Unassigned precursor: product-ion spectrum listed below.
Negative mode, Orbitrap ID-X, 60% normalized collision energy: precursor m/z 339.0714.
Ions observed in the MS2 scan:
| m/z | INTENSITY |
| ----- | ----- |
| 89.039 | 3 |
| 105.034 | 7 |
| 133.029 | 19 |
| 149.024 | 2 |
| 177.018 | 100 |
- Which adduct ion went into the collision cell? [M-H]-
- Formula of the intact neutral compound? C15H16O9
- What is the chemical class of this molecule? Phenylpropanoids and polyketides / Coumarins and derivatives
- Annotation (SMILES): c1cc(=O)oc2cc(OC3OC(CO)C(O)C(O)C3O)c(O)cc12
- Record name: Cichoriin
